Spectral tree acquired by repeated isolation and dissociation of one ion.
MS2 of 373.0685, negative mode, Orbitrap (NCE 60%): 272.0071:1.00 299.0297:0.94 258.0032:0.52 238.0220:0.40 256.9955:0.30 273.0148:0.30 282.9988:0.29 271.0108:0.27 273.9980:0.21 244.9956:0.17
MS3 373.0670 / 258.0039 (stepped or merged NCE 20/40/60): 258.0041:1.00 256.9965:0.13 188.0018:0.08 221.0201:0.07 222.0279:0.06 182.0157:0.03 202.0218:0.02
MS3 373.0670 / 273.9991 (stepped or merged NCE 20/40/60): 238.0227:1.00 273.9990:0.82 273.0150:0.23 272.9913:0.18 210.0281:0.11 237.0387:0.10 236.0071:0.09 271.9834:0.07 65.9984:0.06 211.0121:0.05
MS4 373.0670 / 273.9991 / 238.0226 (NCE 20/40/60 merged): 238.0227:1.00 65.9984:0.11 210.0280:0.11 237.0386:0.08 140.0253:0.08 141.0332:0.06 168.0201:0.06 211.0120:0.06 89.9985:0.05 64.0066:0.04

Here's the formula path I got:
C15H13ClF3N4O2-, minus C5H9NO2 gives C10H4ClF3N3-
What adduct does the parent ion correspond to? [M-H]-
Molecular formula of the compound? C15H14ClF3N4O2
Structural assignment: Cc1[nH]c2c(N3CCOC(CO)C3)c(C#N)c(C(F)(F)F)nc2c1Cl
